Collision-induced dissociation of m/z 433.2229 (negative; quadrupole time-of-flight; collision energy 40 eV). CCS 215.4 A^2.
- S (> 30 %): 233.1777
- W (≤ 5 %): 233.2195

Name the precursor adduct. [M+Cl]-. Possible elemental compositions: C19H40ClFN2OS (+0.3 ppm), C20H30N8O (-1.9 ppm), C14H32F2N8O3 (-7.6 ppm); 46 CHNOPSFCl formulas within 10 ppm. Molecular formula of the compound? C20H30N8O. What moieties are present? urea, piperidine. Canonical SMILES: O=C(NCc1nnc2n1CCC2)N1CCCC(c2n[nH]c(C3CCCCC3)n2)C1.
